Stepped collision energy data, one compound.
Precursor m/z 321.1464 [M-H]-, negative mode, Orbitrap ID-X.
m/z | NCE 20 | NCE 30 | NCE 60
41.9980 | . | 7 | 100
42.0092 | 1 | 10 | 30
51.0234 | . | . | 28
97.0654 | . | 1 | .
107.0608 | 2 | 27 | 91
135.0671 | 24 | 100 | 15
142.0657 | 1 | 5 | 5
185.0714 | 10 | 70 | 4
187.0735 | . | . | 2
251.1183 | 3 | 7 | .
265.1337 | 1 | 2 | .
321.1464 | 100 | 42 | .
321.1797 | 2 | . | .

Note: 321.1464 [C17H17N6O-] is the top peak at low CE, replaced by 41.9980 [CNO-] once the energy is high.
Provide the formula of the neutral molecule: C17H18N6O
Structure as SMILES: c1cc(C)c2cc(C(=O)NC3(c4nn[nH]n4)CCCC3)ccc2n1
